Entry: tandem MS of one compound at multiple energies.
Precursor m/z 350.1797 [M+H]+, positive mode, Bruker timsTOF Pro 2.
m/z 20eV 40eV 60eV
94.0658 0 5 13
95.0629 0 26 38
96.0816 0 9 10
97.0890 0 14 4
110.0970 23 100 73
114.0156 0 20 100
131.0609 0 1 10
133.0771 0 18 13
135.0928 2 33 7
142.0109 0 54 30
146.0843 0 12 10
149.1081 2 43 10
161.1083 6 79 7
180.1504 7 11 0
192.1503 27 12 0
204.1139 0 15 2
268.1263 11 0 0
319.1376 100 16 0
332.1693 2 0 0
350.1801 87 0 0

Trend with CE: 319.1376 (C16H17F2N4O+) dominant early, 114.0156 (C5H2F2N+) dominant late.
Question: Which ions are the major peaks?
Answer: 319.1376 C16H17F2N4O+, 268.1263 C13H16F2N3O+, 204.1139 C11H14N3O+, 142.0109 C6H2F2NO+, 114.0156 C5H2F2N+, 110.0970 C7H12N+, 97.0890 C6H11N+
Question: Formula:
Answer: C17H21F2N5O
Question: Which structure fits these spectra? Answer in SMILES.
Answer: CN1CCCC(CNC(=O)c2ncc(F)cc2F)C1c1ccnn1C
